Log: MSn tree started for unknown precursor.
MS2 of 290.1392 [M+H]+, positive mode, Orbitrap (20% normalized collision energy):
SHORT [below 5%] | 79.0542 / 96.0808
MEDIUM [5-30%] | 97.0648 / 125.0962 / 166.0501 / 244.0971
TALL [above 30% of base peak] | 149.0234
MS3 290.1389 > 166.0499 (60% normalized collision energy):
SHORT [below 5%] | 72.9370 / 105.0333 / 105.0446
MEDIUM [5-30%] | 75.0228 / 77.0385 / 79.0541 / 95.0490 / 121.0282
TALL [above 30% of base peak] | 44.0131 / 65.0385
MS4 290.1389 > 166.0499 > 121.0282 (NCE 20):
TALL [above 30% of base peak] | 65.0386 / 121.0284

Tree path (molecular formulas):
C16H20NO4+ -(C8H12O)-> C8H8NO3+ -(CH3NO)-> C7H5O2+
Q: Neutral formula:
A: C16H19NO4
Q: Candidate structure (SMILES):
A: CCOC1CC2(C1)CC2NC(=O)c1cccc(C(=O)O)c1
